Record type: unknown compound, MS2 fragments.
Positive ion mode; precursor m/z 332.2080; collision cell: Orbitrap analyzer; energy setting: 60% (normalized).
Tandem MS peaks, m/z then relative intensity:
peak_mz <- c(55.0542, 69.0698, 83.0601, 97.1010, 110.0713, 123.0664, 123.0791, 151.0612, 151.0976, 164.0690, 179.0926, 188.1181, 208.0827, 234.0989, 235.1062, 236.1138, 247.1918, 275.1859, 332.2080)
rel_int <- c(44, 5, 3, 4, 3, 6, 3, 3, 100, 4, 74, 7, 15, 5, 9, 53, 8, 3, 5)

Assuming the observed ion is [M+H]+, M is 332.2080 - 1.0073 = 331.2007 Da.
Of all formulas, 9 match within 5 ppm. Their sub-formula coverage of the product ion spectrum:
C17H25N5O2 -0.3 ppm, 100%
C17H33NOS2 +1.1 ppm, 40%
C12H26ClN9 +2.3 ppm, 48%
C14H26FN5O3 -3.8 ppm, 48%
Formula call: C17H25N5O2 | -0.3 ppm | RDBE 8
So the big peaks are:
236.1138 C10H14N5O2+, loss of C7H12
208.0827 C8H10N5O2+, loss of C9H16
179.0926 C8H11N4O+, loss of C9H15NO
151.0976 C7H11N4+, loss of C10H15NO2
55.0542 C4H7+, loss of C13H19N5O2
Suggested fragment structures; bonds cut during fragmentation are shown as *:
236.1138 *N1CCCn2c1nc1c2c(=O)n(C)c(=O)n1C
Spectrum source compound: CC1CCC(N2CCCn3c2nc2c3c(=O)n(C)c(=O)n2C)CC1, C17H25N5O2.
